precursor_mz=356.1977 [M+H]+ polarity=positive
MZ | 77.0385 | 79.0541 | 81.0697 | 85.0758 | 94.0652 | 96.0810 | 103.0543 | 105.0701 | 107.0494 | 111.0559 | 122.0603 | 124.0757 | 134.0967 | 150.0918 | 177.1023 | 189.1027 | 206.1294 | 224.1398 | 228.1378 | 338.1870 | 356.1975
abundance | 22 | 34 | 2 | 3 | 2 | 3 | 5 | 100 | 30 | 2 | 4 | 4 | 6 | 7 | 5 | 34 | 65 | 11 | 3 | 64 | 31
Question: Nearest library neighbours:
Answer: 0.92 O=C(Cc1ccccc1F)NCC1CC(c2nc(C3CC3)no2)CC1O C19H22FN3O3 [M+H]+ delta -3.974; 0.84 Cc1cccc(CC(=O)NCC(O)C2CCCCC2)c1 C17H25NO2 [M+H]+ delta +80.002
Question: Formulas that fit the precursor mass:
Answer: C14H31Cl2N5O (-0.4 ppm), C20H25N3O3 (+2.3 ppm), C18H27F2N3S (+3.0 ppm); 43 CHNOPSFCl formulas within 10 ppm
Question: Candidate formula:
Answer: C20H25N3O3
Question: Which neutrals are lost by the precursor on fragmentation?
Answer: H2O (water) to 338.1870
Question: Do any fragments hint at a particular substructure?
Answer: 77.0385 = phenyl
Question: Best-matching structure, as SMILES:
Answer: Cc1ccccc1CC(=O)NCC1CC(c2nc(C3CC3)no2)CC1O
Question: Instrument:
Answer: Bruker timsTOF Pro 2
Question: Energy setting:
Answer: stepped 20/40/60 eV
Question: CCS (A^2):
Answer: 188.9
